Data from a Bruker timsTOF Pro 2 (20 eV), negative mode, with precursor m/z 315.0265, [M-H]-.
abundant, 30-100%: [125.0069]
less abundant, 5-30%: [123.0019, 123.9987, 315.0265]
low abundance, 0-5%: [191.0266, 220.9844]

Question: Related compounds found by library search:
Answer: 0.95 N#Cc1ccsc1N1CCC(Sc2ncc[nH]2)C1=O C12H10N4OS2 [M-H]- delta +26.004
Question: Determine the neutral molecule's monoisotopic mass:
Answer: 316.0340
Question: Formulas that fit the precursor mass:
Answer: C15H12N2O2S2 (-0.8 ppm), C9H9ClN6O5 (+4.7 ppm), C10H14ClFO8 (-7.4 ppm); 90 CHNOPSFCl formulas within 10 ppm
Question: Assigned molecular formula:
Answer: C15H12N2O2S2
Question: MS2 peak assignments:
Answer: 220.9844 C9H5N2OS2-, 125.0069 C6H5OS-, 123.9987 C6H4OS-, 123.0019 C5H3N2S-
Question: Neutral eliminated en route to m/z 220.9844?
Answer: C6H6O
Question: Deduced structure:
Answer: Oc1ccccc1SC1CCN(c2sccc2C#N)C1=O
Question: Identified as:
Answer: 2-{3-[(2-hydroxyphenyl)sulfanyl]-2-oxopyrrolidin-1-yl}thiophene-3-carbonitrile
